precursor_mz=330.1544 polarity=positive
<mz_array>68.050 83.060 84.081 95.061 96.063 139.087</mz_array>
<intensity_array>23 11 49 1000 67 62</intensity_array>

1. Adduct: [M+H]+
2. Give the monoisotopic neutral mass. 329.1463
3. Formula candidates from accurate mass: C10H24ClN5O5 (+1.6 ppm), C14H18F3N5O (+2.4 ppm), C12H23N7S2 (+4.5 ppm), C17H17F2N5 (+5.8 ppm); 39 CHNOPSFCl formulas within 10 ppm
4. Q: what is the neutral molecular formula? C14H18F3N5O
5. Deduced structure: Cn1nccc1CN1CCCCC1c1nnc(CC(F)(F)F)o1
6. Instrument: Bruker timsTOF Pro 2
7. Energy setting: 60 eV
8. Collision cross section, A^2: 165.6
